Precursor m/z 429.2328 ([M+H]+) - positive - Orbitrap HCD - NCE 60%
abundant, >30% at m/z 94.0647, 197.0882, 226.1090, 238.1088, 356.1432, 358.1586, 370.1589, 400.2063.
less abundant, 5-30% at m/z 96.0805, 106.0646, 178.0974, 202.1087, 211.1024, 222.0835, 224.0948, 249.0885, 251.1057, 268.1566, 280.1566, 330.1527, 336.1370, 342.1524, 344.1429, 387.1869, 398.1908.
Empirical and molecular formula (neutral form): C21H26F2N8
What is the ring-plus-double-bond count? 12
Can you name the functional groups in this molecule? secondary amine, aniline nitrogen, pyridine, pyrrolidine, pyrazole, pyrimidine
Give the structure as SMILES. CC(C)n1ncc2cnc(Nc3cc(C4CCNC4)nc(N4CCC(F)(F)C4)n3)cc21
